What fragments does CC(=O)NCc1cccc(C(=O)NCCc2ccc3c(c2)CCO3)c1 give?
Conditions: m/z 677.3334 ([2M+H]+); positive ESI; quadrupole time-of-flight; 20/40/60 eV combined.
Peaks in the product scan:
mz[147.081]=197 (C10H11O+)|mz[176.071]=441 (C10H10NO2+)|mz[297.160]=27 (C18H21N2O2+)|mz[339.172]=1000 (C20H23N2O3+)
Ion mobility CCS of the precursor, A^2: 251.1
